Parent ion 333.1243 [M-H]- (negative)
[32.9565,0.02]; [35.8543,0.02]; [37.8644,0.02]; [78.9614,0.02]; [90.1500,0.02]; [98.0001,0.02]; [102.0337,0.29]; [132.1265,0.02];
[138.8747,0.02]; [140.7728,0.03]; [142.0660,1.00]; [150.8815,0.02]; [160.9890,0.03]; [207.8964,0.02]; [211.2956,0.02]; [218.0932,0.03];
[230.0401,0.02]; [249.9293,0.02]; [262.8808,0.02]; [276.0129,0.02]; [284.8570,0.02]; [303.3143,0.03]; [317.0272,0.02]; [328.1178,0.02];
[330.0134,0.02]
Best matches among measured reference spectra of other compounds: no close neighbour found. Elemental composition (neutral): C20H18N2O3. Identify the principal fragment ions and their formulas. 142.0660 C10H8N-, 102.0337 C7H4N-. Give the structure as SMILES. N#Cc1ccc(C2C(C(=O)O)CC(=O)N2CCc2ccccc2)cc1. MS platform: Bruker timsTOF Pro 2. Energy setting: 60 eV. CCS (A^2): 193.0.
